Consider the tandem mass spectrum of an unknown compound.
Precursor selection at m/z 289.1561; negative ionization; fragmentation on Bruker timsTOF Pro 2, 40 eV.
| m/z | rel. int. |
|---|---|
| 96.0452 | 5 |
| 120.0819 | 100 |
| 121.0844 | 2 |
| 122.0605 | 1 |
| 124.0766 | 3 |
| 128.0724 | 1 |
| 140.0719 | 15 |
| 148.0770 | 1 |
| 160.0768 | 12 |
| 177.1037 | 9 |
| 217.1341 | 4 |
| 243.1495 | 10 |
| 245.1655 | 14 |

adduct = [M-H]-
formula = C16H22N2O3
smiles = Cc1cc(C)cc(NC(=O)CN2CCCC2(C)C(=O)O)c1
